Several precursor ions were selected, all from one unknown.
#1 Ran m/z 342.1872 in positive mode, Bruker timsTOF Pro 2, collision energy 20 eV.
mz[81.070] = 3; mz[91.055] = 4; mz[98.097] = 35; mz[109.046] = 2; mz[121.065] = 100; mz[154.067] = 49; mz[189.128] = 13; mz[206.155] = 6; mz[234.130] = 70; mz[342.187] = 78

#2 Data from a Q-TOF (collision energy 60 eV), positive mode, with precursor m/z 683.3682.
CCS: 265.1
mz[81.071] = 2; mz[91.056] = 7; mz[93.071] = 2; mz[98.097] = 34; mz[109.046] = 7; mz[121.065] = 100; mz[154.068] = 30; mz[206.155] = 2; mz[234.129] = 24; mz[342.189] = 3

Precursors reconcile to 341.1799 from 342.1872 as [M+H]+, 341.1805 from 683.3682 as [2M+H]+.
FORMULA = C21H24FNO2
FRAGMENTS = from the [2M+H]+ precursor, 234.129 C14H17FNO+, 98.097 C6H12N+
SMILES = COc1ccccc1C1(CNC(=O)Cc2ccc(F)cc2)CCCC1
NAME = 2-(4-fluorophenyl)-N-{[1-(2-methoxyphenyl)cyclopentyl]methyl}acetamide
